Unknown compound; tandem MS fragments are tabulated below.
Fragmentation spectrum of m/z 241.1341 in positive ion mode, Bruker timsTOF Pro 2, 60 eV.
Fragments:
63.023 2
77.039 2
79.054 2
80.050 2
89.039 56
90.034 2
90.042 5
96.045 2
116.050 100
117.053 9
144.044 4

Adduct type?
[M+H-CH3OH]+
Which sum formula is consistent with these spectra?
C16H20N2O2
SMILES:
COC1(C)CCCN(C(=O)c2ccc3[nH]ccc3c2)C1
